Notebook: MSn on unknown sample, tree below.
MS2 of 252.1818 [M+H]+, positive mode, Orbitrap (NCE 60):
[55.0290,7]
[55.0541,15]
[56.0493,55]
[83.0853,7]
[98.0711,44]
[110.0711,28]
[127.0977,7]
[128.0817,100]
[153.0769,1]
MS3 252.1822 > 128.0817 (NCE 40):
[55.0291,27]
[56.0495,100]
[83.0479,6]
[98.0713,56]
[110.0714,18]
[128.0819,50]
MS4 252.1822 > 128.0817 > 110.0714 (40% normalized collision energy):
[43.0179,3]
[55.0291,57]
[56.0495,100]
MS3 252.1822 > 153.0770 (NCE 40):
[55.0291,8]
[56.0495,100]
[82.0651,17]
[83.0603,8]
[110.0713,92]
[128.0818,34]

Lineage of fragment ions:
C12H22N5O+ -(C6H13N)-> C6H9N4O+
formula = C12H21N5O
smiles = CCc1n[nH]c(CNC(=O)NC2(C)CCCC2)n1
